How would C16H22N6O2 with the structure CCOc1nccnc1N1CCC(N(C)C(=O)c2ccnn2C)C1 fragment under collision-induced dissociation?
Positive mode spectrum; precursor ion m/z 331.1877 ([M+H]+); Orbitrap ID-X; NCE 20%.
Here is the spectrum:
109.0395	4
152.0817	4
164.0818	6
192.1131	23
303.1568	6
331.1875	100
